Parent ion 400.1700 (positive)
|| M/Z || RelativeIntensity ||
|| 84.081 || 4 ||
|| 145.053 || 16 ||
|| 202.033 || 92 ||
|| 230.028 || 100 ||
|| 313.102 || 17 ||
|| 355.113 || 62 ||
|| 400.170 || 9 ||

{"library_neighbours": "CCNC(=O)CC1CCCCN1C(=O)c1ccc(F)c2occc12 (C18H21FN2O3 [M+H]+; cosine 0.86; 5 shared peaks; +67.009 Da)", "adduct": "[M+H]+", "formula": "C21H25N3O3S", "fragments": "355.113 C19H19N2O3S+; 313.102 C17H17N2O2S+; 230.028 C12H8NO2S+; 202.033 C11H8NOS+; 84.081 C5H10N+", "diagnostic_ions": "84.081 = tetrahydropyridinium (piperidine type)", "name": "2-{1-[2-(2,3-dihydro-1-benzofuran-5-yl)-1,3-thiazole-5-carbonyl]piperidin-2-yl}-N-ethylacetamide", "smiles": "CCNC(=O)CC1CCCCN1C(=O)c1cnc(-c2ccc3c(c2)CCO3)s1", "instrument": "Bruker timsTOF Pro 2", "collision_energy": "20/40/60 eV combined", "ccs": "202.7"}
